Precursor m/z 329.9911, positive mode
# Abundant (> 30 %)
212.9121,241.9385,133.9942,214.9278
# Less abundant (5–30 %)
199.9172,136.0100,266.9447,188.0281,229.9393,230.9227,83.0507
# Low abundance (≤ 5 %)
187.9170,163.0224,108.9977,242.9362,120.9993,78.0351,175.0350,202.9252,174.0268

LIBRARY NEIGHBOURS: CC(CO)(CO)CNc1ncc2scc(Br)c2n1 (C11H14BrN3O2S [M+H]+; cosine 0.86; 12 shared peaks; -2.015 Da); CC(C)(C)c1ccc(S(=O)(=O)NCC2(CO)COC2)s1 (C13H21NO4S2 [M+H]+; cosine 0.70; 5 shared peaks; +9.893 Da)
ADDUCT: [M+H]+
NEUTRAL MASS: 328.9834
FORMULA: C11H12BrN3O2S
SMILES: OC1(CNc2ncc3scc(Br)c3n2)CCOC1
INSTRUMENT: Bruker timsTOF Pro 2
COLLISION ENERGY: 60 eV
CCS: 162.5
